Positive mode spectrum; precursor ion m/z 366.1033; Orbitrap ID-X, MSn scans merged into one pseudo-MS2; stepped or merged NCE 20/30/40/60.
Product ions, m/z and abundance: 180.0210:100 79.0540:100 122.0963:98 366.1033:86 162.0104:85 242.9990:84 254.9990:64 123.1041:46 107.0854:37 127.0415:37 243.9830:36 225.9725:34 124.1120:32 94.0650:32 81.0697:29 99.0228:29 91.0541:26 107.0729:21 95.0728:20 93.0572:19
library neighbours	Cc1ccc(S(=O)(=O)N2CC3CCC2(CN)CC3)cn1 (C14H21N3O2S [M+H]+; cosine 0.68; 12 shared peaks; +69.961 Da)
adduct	[M+H]+
candidate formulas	C17H20ClN3O2S (-1.2 ppm), C26H11N3 (+2.0 ppm), C13H23Cl2F2NO4 (-3.3 ppm), C18H21ClNO3P (+3.5 ppm), C14H21ClFN3O3S (-4.4 ppm); 57 CHNOPSFCl formulas within 5 ppm
formula	C17H20ClN3O2S
precursor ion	C17H21ClN3O2S+
fragments	162.0104 C9H5ClN+; 122.0963 C8H12N+; 79.0540 C6H7+
smiles	NCC1CN(S(=O)(=O)c2cccc3c(Cl)ccnc23)C2(CCC2)C1
